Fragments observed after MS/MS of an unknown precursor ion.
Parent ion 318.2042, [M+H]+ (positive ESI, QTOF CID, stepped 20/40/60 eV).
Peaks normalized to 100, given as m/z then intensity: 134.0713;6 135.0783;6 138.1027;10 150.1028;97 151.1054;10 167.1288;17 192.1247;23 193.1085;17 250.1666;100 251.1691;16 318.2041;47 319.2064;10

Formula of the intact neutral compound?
C15H23N7O
SMILES:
CC(Cn1ccnc1)NC(=O)N1CCCC(c2nncn2C)C1
